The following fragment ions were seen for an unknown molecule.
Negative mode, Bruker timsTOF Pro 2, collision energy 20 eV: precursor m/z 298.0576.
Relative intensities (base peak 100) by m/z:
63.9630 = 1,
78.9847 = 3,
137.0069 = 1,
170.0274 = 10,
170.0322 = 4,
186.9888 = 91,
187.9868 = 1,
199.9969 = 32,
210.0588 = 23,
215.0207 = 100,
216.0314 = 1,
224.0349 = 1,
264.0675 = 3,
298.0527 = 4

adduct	[M-H]-
formula	C13H17NO3S2
smiles	O=S(C)(=O)c1ccc(SC(C)C(=O)NCC=C)cc1
